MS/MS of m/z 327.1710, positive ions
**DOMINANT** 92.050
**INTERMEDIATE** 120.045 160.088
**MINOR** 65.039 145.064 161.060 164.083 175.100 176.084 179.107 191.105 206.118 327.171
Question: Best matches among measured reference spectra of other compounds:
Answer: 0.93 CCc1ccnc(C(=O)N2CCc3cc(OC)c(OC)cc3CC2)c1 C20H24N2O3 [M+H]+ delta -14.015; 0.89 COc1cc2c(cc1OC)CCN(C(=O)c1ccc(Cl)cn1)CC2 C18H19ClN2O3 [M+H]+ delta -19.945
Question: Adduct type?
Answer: [M+H]+
Question: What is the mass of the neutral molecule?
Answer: 326.1630
Question: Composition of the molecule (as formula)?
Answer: C19H22N2O3
Question: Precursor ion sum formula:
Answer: C19H23N2O3+
Question: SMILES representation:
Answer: c1c2c(cc(OC)c1OC)CCN(C(=O)c1cccc(C)n1)CC2
Question: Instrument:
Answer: Bruker timsTOF Pro 2
Question: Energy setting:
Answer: 40 eV
Question: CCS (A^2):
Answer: 169.8
